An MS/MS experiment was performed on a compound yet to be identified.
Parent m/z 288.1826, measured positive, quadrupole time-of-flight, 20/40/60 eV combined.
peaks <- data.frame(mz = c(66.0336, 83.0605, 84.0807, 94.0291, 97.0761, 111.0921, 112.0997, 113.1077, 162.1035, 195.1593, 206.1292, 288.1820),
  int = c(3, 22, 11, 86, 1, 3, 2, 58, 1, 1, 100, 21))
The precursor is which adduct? [M+H]+
Write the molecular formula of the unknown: C15H21N5O
Groups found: amide; tertiary amine; piperazine; imidazole
2D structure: C1CN(C(=O)c2cc[nH]c2)CC(c2nccn2C)N1CC
